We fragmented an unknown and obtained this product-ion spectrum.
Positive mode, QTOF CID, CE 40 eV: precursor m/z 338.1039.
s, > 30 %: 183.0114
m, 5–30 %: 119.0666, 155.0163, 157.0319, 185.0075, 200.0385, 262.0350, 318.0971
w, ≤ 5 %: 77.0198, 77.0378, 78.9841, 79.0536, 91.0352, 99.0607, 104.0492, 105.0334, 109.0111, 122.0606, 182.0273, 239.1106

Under [M+H]+, neutral M equals 338.1039 - 1.0073 = 337.0966 Da.
78 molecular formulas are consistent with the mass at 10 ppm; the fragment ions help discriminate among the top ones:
C9H16FN7O4S -0.7 ppm, 98%
C12H12F5N5O +1.3 ppm, 97%
C14H18F3NO3S +2.0 ppm, 100%
Taking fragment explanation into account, C14H18F3NO3S ranks highest (+2.0 ppm; RDBE 5).
Peak-by-peak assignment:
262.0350 C10H10F2NO3S+, loss of C4H9F
200.0385 C8H10NO3S+, loss of C6H9F3
183.0114 C8H7O3S+, loss of C6H12F3N
155.0163 C7H7O2S+, loss of C7H12F3NO
119.0666 C6H9F2+, loss of C8H10FNO3S
Pieces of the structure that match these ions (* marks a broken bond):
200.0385 *NC(=O)c1cccc(S(C)(=O)=O)c1
183.0114 *C(=O)c1cccc(S(C)(=O)=O)c1
155.0163 *c1cccc(S(C)(=O)=O)c1
Identified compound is 3-methanesulfonyl-N-(1,1,1-trifluoro-3,3-dimethylbutan-2-yl)benzamide; C14H18F3NO3S; CC(C)(C)C(NC(=O)c1cccc(S(C)(=O)=O)c1)C(F)(F)F
